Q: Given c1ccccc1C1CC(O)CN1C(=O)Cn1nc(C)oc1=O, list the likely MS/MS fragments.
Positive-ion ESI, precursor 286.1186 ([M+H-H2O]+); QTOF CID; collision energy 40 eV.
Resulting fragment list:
82.067: 2.1, 91.053: 4.5, 105.071: 15.4, 122.073: 3.6, 127.054: 13.7, 128.063: 85.2, 129.071: 100.0, 133.100: 20.0, 144.080: 2.6, 145.090: 7.0, 146.098: 9.7, 174.057: 3.4
CCS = 167.4
